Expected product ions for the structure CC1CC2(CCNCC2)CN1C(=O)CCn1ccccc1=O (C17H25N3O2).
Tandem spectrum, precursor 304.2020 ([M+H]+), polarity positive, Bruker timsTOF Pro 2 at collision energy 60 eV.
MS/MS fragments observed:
MAJOR, over 30%: 96.045 / 96.081 / 138.129 / 155.156. MODERATE, 5 to 30%: 78.035 / 79.054 / 80.050 / 81.070 / 82.065 / 84.081 / 93.071 / 94.066 / 95.073 / 107.086 / 109.102 / 110.097 / 121.101 / 126.129 / 153.139 / 209.165.
Ion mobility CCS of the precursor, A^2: 173.6
